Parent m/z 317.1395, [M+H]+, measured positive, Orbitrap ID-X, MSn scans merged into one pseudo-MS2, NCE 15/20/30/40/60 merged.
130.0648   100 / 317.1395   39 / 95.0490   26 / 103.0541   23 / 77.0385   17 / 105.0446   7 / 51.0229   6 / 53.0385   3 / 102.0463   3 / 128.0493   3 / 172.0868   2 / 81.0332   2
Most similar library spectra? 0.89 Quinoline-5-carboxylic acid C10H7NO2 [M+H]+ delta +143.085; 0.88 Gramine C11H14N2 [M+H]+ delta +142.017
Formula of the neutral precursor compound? C19H16N4O
Assigned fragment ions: 130.0648 C9H8N+; 77.0385 C6H5+
Which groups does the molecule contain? amide; benzene ring; indole; pyrazole
Tentative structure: c1cccc2c1ccn2CC(=O)Nc1ccc(-c2ccn[nH]2)cc1
